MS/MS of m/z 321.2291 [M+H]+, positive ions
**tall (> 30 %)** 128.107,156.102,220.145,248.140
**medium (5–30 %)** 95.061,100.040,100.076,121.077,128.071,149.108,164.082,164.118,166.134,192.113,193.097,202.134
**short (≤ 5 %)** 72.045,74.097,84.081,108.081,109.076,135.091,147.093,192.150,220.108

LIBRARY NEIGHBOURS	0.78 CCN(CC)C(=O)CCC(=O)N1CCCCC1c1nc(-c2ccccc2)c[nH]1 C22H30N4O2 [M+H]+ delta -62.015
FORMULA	C17H28N4O2
GROUPS	amide, piperidine, pyrazole
SMILES	CCN(CC)C(=O)CCC(=O)N1CCC(c2ccnn2C)CC1
INSTRUMENT	Bruker timsTOF Pro 2
COLLISION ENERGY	40 eV
CCS	185.9
